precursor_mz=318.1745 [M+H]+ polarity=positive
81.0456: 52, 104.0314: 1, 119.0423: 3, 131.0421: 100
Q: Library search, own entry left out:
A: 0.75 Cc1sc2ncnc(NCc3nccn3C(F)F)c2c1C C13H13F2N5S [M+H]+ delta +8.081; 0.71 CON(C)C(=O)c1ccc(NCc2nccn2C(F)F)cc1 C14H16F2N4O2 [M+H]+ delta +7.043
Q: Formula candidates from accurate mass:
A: C11H26F2N3O3P (-2.4 ppm), C13H21F2N5O2 (+2.8 ppm), C16H20FN5O (+6.4 ppm), C10H25F2N5O2S (-7.8 ppm); 21 CHNOPSFCl formulas within 10 ppm
Q: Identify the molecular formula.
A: C13H21F2N5O2
Q: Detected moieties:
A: amide; urea; imidazole
Q: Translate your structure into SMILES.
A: CC(NC(=O)NCc1nccn1C(F)F)C(=O)NC(C)(C)C
Q: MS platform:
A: Bruker timsTOF Pro 2
Q: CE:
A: 60 eV
Q: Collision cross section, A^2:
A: 170.6
